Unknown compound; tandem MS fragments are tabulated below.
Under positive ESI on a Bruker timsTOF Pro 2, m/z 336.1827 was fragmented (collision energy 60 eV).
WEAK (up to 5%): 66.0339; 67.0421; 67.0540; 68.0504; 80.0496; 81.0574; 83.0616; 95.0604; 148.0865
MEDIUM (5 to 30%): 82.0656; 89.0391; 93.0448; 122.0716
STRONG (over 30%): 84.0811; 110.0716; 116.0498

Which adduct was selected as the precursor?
[M+H]+
Annotate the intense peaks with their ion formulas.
122.0716 C6H8N3+, 116.0498 C8H6N+, 110.0716 C5H8N3+, 93.0448 C5H5N2+, 89.0391 C7H5+, 84.0811 C5H10N+, 82.0656 C5H8N+, 67.0421 C4H5N+
Ion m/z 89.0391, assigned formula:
C7H5+
Loss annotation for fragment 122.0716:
C13H14N2O
Deduce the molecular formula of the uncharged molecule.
C19H21N5O
Which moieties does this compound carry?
amide; aniline nitrogen; nitrile; benzene ring; piperidine
Inferred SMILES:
Cc1ccc(NC2CCN(C(=O)Cc3ccc(C#N)cc3)CC2)nn1
